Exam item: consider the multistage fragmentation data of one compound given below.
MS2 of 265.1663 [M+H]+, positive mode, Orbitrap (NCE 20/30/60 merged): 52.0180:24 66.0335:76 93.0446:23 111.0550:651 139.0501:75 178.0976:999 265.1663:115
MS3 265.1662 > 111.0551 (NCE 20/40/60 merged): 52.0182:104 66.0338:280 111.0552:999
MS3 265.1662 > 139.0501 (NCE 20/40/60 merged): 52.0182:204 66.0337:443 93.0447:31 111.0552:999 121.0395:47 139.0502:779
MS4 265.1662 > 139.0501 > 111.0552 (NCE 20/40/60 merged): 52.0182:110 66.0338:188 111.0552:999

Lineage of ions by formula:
C13H21N4O2+ -(C8H14N2O)-> C5H7N2O+
1. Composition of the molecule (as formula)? C13H20N4O2
2. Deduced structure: Cc1cnc(C(=O)N(C)CCN2CCOCC2)cn1
